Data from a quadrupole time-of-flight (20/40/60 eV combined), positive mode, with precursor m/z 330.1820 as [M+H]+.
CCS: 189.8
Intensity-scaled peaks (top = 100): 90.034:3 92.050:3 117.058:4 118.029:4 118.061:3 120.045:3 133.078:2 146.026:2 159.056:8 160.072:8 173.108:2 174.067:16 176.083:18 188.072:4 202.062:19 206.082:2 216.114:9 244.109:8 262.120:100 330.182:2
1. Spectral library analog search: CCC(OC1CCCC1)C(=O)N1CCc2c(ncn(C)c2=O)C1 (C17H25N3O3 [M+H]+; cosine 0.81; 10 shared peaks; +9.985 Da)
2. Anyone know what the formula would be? C18H23N3O3
3. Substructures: amide, benzene ring
4. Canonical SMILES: C1CCC(OC(CC)C(=O)Nc2cccc(-c3nnc(C)o3)c2)C1
